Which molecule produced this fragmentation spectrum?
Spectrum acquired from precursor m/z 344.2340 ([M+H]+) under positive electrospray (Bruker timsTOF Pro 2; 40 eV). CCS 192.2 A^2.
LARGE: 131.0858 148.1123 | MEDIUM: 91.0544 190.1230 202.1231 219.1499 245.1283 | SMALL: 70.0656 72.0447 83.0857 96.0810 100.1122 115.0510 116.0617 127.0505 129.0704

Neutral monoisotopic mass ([M+H]+): 344.2340 - 1.0073 = 343.2267 Da
10 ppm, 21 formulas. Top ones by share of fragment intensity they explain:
C20H29N3O2 +2.2 ppm, 94%
C13H26FN9O +6.7 ppm, 81%
C25H29N -9.5 ppm, 69%
C16H25N9 +10.0 ppm, 69%
Top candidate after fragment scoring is C20H29N3O2 at +2.2 ppm with RDBE 8.
Which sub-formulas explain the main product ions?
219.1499 C13H19N2O+, loss of C7H11NO
202.1231 C13H16NO+, loss of C7H14N2O
190.1230 C12H16NO+, loss of C8H14N2O
148.1123 C10H14N+, loss of C10H16N2O2
131.0858 C10H11+, loss of C10H19N3O2
Substructure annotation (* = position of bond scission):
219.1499 *NCCC(=O)N1CCCC1c1ccccc1
202.1231 *CCC(=O)N1CCCC1c1ccccc1
190.1230 *CC(=O)N1CCCC1c1ccccc1
148.1123 *N1CCCC1c1ccccc1
Verdict: O=C(NCCC(=O)N1CCCC1c1ccccc1)NC1CCCCC1 (formula C20H29N3O2).
